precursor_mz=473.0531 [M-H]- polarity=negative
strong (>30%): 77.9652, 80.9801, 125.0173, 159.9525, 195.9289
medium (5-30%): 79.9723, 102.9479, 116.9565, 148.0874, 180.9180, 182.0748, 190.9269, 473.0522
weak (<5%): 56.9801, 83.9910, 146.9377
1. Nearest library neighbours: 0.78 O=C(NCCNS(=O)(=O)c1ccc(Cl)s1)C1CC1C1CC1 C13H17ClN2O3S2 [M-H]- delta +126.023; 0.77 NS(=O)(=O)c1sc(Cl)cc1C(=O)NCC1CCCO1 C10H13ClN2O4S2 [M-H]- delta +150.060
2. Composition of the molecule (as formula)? C18H23ClN4O3S3
3. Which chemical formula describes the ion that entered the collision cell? C18H22ClN4O3S3-
4. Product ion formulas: 159.9525 C4H2NO2S2-; 80.9801 C4HS-; 77.9652 NO2S-
5. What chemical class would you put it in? Piperidines / Piperidinecarboxylic acids and derivatives
6. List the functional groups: amide, tertiary amine, sulfonamide, piperidine, thiophene, thiazole, aryl chloride
7. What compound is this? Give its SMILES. N1(S(=O)(=O)c2ccc(Cl)s2)CCC(C(=O)Nc2nc3c(s2)CN(CC)CC3)CC1
8. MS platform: Orbitrap ID-X, MSn scans merged into one pseudo-MS2
9. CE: merged NCE 20/40/45/60
